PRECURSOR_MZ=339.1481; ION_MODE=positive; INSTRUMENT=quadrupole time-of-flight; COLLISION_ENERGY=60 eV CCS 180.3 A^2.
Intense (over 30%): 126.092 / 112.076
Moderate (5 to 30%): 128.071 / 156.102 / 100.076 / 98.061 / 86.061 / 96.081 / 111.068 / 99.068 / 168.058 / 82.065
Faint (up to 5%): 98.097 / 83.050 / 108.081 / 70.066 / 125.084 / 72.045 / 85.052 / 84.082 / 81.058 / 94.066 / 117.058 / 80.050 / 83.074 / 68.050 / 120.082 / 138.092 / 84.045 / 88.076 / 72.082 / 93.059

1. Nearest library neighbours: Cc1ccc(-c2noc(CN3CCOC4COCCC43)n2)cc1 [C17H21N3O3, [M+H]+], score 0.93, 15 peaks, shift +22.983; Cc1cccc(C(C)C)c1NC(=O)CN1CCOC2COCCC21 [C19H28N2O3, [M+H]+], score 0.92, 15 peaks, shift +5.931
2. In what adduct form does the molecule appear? [M+H]+
3. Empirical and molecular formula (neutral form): C17H23ClN2O3
4. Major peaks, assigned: 128.071 C6H10NO2+, 126.092 C7H12NO+, 112.076 C6H10NO+
5. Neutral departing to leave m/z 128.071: C11H14ClNO
6. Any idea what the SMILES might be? Cc1cc(C)c(NC(=O)CN2CCOC3COCCC32)c(Cl)c1
7. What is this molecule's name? rac-2-[(4aR,8aR)-octahydropyrano[3,4-b][1,4]oxazin-1-yl]-N-(2-chloro-4,6-dimethylphenyl)acetamide
